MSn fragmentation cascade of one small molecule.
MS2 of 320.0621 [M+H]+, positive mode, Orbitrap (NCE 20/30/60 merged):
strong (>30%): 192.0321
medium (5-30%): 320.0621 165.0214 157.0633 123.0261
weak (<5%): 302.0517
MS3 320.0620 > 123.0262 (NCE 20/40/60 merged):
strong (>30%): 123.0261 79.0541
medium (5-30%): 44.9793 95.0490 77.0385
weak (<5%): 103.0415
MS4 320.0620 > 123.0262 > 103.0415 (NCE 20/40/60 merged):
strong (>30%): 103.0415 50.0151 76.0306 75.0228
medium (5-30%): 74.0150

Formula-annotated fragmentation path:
C15H15ClN3OS+ -(C8H8ClN3O)-> C7H7S+
formula	C15H14ClN3OS
smiles	OC(CCNc1ncnc2ccc(Cl)cc12)c1ccsc1
